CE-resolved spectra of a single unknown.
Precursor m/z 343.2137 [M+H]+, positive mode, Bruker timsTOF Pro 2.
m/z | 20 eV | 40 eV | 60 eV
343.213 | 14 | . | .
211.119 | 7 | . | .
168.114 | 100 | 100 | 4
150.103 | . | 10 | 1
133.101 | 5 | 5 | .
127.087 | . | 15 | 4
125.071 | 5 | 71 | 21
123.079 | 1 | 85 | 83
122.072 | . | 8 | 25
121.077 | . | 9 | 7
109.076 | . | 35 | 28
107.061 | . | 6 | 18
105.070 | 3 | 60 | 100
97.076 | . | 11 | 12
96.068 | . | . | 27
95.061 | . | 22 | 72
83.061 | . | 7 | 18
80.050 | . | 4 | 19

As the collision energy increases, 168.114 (C8H14N3O+) gives way to 105.070 (C8H9+) as the dominant ion.
Q: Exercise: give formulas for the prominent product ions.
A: 168.114 C8H14N3O+, 150.103 C8H12N3+, 127.087 C6H11N2O+, 125.071 C6H9N2O+, 122.072 C6H8N3+, 109.076 C6H9N2+, 107.061 C6H7N2+, 105.070 C8H9+
Q: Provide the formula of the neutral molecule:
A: C19H26N4O2
Q: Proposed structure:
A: Cc1ccc(C(C)CNC(=O)N2CCOC(c3cnn(C)c3)C2)cc1
Q: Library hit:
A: 2-(1-methyl-1H-pyrazol-4-yl)-N-[2-(4-methylphenyl)propyl]morpholine-4-carboxamide
